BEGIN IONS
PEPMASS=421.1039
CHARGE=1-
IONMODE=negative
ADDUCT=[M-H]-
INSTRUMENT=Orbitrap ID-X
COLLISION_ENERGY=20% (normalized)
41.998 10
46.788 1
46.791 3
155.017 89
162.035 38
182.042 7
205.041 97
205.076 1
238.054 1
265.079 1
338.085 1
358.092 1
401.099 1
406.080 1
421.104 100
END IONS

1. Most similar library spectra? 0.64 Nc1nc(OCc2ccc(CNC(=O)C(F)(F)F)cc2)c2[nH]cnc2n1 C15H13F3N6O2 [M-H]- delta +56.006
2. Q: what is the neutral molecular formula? C20H20F2N2O4S
3. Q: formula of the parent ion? C20H19F2N2O4S-
4. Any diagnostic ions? 41.998 = cyanate
5. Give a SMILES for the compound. Cc1ccc(S(=O)(=O)CCCN2C(=O)NC(C)(c3ccc(F)cc3F)C2=O)cc1
